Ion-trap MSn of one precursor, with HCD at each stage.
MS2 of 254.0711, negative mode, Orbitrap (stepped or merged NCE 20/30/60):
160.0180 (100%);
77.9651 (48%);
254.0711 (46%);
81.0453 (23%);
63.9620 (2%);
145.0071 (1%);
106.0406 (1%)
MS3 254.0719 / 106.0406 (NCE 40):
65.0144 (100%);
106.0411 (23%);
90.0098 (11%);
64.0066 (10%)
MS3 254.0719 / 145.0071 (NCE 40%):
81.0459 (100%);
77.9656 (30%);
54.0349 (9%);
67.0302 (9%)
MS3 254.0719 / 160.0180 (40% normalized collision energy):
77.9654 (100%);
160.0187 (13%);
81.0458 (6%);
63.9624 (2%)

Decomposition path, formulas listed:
C9H12N5O2S-, minus C5H7N3 gives C4H5N2O2S-
C9H12N5O2S-, minus C5H6N2 gives C4H6N3O2S-
Adduct	[M-H]-
Formula	C9H13N5O2S
Smiles	Cc1[nH]ncc1CNS(=O)(=O)c1cn(C)cn1
